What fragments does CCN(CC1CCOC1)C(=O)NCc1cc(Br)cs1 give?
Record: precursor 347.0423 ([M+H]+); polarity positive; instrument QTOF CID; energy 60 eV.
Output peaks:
mz:174.921 rel_int:100 ann:C5H4BrS+; mz:96.004 rel_int:18 ann:C5H4S+; mz:83.050 rel_int:5 ann:C5H7O+; mz:94.996 rel_int:5 ann:C5H3S+
